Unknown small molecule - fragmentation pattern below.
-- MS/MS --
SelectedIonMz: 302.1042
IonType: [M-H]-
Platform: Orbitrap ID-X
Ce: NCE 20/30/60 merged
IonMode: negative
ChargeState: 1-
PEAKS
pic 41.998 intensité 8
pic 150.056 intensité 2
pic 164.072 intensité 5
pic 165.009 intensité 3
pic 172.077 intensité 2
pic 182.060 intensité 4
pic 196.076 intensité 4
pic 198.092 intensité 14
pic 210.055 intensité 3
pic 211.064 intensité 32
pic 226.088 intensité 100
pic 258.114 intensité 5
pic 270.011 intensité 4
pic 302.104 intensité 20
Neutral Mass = 303.1107
Precursor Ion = C16H16NO5-
Fragments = 258.114 C15H16NO3-, 226.088 C14H12NO2-, 211.064 C13H9NO2-, 198.092 C13H12NO-, 41.998 CNO-
Diagnostic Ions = 41.998 = cyanate
Formula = C16H17NO5
Smiles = c1(C)oc(CNC(=O)c2cc(C)ccc2OC)cc1C(=O)O
